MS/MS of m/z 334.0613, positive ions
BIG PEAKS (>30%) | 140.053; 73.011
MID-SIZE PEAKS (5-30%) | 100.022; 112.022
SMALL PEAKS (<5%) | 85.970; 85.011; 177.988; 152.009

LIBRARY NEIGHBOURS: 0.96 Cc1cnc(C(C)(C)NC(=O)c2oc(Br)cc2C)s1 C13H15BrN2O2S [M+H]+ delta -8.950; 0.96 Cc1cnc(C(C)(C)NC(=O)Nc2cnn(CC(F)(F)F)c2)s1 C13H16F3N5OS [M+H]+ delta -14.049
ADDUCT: [M+H]+
NEUTRAL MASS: 333.0530
FORMULA: C11H13F2N5OS2
FRAGMENTS: 140.053 C7H10NS+
SMILES: Cc1cnc(C(C)(C)NC(=O)Nc2nnc(C(F)F)s2)s1
NAME: 1-[5-(difluoromethyl)-1,3,4-thiadiazol-2-yl]-3-[2-(5-methyl-1,3-thiazol-2-yl)propan-2-yl]urea
INSTRUMENT: Bruker timsTOF Pro 2
COLLISION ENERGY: 60 eV
CCS: 173.8
